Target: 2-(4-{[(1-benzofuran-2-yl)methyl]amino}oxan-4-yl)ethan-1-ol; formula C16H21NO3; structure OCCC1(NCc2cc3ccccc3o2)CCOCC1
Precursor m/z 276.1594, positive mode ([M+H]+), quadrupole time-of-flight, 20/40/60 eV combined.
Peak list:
77.0395 ... 7
81.0708 ... 2
103.0551 ... 5
131.0502 ... 100
276.1603 ... 3
CCS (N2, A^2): 166.3
